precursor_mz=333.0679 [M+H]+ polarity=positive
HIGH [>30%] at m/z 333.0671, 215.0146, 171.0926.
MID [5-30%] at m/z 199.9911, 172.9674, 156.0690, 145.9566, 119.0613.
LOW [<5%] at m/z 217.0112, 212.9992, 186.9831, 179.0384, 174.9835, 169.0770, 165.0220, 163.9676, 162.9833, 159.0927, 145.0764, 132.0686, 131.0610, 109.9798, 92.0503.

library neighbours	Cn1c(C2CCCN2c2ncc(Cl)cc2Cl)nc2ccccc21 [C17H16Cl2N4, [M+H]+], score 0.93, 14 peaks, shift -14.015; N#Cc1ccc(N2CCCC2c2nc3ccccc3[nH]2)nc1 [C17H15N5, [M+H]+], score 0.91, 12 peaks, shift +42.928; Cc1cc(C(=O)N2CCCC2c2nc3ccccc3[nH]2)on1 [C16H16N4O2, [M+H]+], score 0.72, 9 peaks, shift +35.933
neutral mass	332.0596
formula	C16H14Cl2N4
fragments	215.0146 C9H9Cl2N2+, 171.0926 C11H11N2+, 156.0690 C10H8N2+
groups	benzene ring, pyridine, pyrrolidine, imidazole, aryl chloride
smiles	Clc1cnc(N2CCCC2c2nc3ccccc3[nH]2)c(Cl)c1
instrument	Bruker timsTOF Pro 2
collision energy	stepped 20/40/60 eV
ccs	174.9
